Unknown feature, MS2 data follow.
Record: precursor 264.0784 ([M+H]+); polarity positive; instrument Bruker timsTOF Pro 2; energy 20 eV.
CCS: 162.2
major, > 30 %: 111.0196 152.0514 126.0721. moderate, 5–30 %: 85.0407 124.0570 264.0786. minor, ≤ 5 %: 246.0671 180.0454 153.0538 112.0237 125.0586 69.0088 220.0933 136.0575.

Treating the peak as [M+H]+ leaves a neutral of 264.0784 - 1.0073 = 263.0711 Da.
Only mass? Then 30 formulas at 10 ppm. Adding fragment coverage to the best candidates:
C12H10FN3O3 +1.9 ppm, 98%
C9H11F2N3O4 -2.4 ppm, 98%
C7H11ClFN7O +5.2 ppm, 98%
C12H13N3O2S -6.6 ppm, 82%
C7H13N5O4S +8.7 ppm, 84%
The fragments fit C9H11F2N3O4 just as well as C12H10FN3O3, but the true formula is C12H10FN3O3 (+1.9 ppm, RDBE 9).
Can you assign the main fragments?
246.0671 C12H9FN3O2+, loss of water (H2O)
152.0514 C8H7FNO+, loss of C4H4N2O2
126.0721 C7H9FN+, loss of C5H2N2O3
124.0570 C7H7FN+, loss of C5H4N2O3
85.0407 C3H5N2O+, loss of C9H6FNO2
Bond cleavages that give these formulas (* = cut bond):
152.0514 *C(=O)Nc1cc(C)cc(F)c1
126.0721 *Nc1cc(C)cc(F)c1
124.0570 *Nc1cc(C)cc(F)c1
85.0407 *Nc1ccon1
Record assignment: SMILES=Cc1cc(F)cc(NC(=O)C(=O)Nc2ccon2)c1; formula=C12H10FN3O3
